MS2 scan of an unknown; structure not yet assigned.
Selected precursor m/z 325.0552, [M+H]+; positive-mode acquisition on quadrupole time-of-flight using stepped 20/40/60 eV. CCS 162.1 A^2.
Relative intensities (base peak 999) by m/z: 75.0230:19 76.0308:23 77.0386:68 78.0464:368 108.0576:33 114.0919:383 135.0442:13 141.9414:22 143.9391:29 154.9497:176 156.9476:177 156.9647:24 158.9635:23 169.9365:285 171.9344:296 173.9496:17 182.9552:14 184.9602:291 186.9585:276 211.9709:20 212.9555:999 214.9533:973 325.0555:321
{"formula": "C14H17BrN2O2", "smiles": "COc1ccc(Br)c(C(=O)NCC(C)(C)CC#N)c1"}
